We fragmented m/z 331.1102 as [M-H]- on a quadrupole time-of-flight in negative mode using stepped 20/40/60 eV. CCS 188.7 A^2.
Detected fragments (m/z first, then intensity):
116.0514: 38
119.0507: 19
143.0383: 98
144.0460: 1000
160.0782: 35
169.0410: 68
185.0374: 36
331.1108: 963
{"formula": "C20H16N2O3", "smiles": "CC(NC(=O)c1c[nH]c(=O)c2ccccc12)c1cc2ccccc2o1"}
